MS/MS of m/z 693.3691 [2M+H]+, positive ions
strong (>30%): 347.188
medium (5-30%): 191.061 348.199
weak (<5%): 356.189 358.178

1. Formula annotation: C18H23FN4O2
2. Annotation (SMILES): CC(C)(C)C1CC(NC(=O)CCc2nc3c(F)cccc3[nH]2)C(=O)N1
3. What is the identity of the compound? rac-N-[(3R,5R)-5-tert-butyl-2-oxopyrrolidin-3-yl]-3-(4-fluoro-1H-1,3-benzodiazol-2-yl)propanamide
4. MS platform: Bruker timsTOF Pro 2
5. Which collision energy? 40 eV
6. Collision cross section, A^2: 261.9
